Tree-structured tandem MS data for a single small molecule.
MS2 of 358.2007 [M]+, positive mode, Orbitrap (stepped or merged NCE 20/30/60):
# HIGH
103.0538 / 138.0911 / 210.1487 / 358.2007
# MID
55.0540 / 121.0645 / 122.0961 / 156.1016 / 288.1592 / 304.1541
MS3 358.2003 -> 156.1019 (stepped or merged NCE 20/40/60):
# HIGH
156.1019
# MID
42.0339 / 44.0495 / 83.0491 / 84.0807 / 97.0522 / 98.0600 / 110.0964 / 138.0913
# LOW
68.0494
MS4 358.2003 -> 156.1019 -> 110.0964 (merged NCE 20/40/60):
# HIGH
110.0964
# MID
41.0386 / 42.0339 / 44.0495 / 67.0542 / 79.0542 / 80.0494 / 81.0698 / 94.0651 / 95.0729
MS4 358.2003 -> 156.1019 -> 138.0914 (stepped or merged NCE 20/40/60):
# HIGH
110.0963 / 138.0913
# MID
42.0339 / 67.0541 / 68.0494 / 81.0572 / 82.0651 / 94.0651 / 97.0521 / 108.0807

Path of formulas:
C21H28NO4+ -(C13H14O2)-> C8H14NO2+ -(CH2O2)-> C7H12N+
C21H28NO4+ -(C13H14O2)-> C8H14NO2+ -(H2O)-> C8H12NO+
1. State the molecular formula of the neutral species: C21H28NO4+
2. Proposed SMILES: C[N+]1(CC2CC2)C2CC(OC(=O)C(CO)c3ccccc3)CC1C1OC12
3. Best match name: cimetropium
